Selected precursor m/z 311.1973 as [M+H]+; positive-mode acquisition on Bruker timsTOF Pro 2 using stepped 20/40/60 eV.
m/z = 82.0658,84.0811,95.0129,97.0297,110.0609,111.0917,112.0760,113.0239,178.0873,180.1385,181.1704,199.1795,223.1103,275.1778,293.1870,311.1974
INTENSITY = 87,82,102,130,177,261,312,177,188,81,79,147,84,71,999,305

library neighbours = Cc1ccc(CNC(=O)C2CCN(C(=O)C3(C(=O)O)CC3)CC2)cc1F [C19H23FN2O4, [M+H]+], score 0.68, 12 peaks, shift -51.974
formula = C16H26N2O4
smiles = CC(C)C(C)NC(=O)C1CCN(C(=O)C2(C(=O)O)CC2)CC1
name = 1-{4-[(3-methylbutan-2-yl)carbamoyl]piperidine-1-carbonyl}cyclopropane-1-carboxylic acid
